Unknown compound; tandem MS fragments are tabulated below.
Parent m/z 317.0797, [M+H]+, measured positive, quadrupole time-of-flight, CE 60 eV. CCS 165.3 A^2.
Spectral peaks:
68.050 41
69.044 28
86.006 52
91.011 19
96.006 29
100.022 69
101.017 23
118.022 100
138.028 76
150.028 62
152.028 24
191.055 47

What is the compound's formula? C11H11F3N6S
Candidate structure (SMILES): FC(F)(F)c1nnc2n1CCN(c1nc(C3CC3)ns1)C2
